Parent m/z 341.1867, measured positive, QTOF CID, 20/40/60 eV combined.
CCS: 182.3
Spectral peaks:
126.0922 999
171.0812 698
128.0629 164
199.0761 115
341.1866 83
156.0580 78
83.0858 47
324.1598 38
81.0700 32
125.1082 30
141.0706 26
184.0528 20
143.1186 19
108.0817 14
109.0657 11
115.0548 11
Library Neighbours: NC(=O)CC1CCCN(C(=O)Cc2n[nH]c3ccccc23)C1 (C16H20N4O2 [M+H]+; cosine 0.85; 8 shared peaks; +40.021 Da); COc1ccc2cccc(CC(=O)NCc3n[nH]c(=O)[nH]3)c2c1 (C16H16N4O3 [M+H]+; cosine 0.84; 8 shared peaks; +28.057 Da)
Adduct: [M+H]+
Neutral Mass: 340.1787
Formula: C20H24N2O3
Fragments: 171.0812 C12H11O+; 128.0629 C10H8+; 126.0922 C7H12NO+
Groups: amide; methoxy; benzene ring
Smiles: COc1ccc2cccc(CC(=O)NC3CCCC(C(N)=O)C3)c2c1
Name: 3-[2-(7-methoxynaphthalen-1-yl)acetamido]cyclohexane-1-carboxamide
